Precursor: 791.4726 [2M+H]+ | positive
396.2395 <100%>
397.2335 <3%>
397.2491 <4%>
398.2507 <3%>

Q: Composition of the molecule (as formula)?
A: C22H29N5O2
Q: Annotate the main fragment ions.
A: 396.2395 C22H30N5O2+
Q: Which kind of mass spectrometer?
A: Bruker timsTOF Pro 2
Q: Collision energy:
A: 20 eV
Q: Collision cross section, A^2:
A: 273.8
